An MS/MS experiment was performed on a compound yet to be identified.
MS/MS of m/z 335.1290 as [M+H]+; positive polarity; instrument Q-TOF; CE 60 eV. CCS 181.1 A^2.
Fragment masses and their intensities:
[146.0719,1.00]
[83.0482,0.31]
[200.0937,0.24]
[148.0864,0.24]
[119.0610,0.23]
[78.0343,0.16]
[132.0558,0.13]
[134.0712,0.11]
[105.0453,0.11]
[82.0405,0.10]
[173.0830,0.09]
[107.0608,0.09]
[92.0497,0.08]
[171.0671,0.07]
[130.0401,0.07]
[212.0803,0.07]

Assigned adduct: [M+H]+. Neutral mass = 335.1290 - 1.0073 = 334.1217 Da.
Mass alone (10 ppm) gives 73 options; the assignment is C14H18N6O2S, error +1.6 ppm, RDBE 9.
Product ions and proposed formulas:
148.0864 C8H10N3+, loss of C6H9N3O2S
146.0719 C8H8N3+, loss of C6H11N3O2S
134.0712 C7H8N3+, loss of C7H11N3O2S
132.0558 C7H6N3+, loss of C7H13N3O2S
105.0453 C6H5N2+, loss of C8H14N4O2S
82.0405 C3H4N3+, loss of C11H15N3O2S
78.0343 C5H4N+, loss of C9H15N5O2S
Fragment-to-structure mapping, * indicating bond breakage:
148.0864 *c1cnc2c(c1)c(C)nn2C
146.0719 *c1cnc2c(c1)c(C)nn2C
82.0405 *Nc1ccnn1*
Spectrum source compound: Cc1nn(C)c2ncc(S(=O)(=O)Nc3ccnn3C(C)C)cc12, C14H18N6O2S.
